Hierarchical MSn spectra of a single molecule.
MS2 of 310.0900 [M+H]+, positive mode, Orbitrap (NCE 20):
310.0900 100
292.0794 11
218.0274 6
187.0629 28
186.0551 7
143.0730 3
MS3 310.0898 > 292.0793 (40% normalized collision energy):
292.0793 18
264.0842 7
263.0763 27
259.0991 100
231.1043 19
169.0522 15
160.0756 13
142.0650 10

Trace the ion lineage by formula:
C18H16NO2S+ -(H2O)-> C18H14NOS+
Question: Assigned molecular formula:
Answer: C18H15NO2S
Question: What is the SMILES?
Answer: c1cc(SCc2nc3ccccc3cc2C(=O)O)ccc1C
Question: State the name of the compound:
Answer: 2-{[(4-methylphenyl)sulfanyl]methyl}-3-quinolinecarboxylic acid
